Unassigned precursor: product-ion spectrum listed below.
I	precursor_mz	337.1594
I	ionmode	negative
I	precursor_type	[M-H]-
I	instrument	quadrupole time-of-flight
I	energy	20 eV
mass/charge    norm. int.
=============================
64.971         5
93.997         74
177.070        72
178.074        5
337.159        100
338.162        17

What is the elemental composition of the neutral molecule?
C17H26N2O3S
Which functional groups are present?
amide; sulfonamide; benzene ring; piperidine
Candidate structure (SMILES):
CNS(=O)(=O)C1CCCN(C(=O)CCc2ccc(C)cc2C)C1
Structure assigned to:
1-[3-(2,4-dimethylphenyl)propanoyl]-N-methylpiperidine-3-sulfonamide
